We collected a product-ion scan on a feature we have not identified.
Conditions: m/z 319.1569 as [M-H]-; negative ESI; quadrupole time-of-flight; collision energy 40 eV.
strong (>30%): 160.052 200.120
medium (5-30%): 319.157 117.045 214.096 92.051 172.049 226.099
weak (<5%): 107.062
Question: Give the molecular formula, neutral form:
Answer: C19H20N4O
Question: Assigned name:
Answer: 2-{[(1-phenylpyrrolidin-3-yl)methyl]amino}-3,4-dihydroquinazolin-4-one
Question: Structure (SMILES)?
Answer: O=c1[nH]c(NCC2CCN(c3ccccc3)C2)nc2ccccc12
